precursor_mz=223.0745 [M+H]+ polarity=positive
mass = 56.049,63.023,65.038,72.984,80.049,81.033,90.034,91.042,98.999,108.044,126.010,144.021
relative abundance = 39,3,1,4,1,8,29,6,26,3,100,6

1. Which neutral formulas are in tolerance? C10H11ClN4 (0.0 ppm), C8H7FN6O (+3.1 ppm), C7H11F5O2 (-3.1 ppm), C15H10O2 (-3.9 ppm); 8 CHNOPSFCl formulas within 5 ppm
2. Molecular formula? C10H11ClN4
3. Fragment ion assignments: 126.010 C6H5ClN+; 91.042 C6H5N+; 90.034 C6H4N+; 56.049 C3H6N+
4. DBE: 7
5. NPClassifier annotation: Alkaloids; Nicotinic acid alkaloids
6. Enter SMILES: CC(=NC#N)N(C)Cc1ccc(Cl)nc1
7. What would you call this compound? Acetamiprid
8. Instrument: Orbitrap ID-X
9. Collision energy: NCE 60
